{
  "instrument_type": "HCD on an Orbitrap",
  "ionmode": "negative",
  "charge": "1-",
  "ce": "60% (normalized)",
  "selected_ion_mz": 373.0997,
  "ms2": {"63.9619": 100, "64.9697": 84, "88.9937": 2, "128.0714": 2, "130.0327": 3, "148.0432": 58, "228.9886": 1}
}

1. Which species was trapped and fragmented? [M+Cl]-
2. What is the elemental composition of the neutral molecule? C16H22N2O4S
3. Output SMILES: O=C(O)C1CCCN(S(=O)(=O)N(Cc2ccccc2)C2CC2)C1
